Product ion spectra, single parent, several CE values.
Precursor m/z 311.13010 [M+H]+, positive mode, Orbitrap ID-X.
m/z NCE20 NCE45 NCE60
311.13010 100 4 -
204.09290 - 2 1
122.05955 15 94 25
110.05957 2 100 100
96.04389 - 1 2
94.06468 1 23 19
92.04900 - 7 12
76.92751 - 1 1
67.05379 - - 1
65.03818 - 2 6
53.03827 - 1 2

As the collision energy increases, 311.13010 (C17H16FN4O+) gives way to 110.05957 (C6H8NO+) as the dominant ion.
- Write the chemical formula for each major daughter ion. 122.05955 C7H8NO+; 110.05957 C6H8NO+; 94.06468 C6H8N+; 92.04900 C6H6N+
- Candidate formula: C17H15FN4O
- Structure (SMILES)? COc1ncccc1CNc1ncnc(-c2ccccc2)c1F
- Proper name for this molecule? 5-Fluoro-N-[(2-methoxypyridin-3-yl)methyl]-6-phenylpyrimidin-4-amine
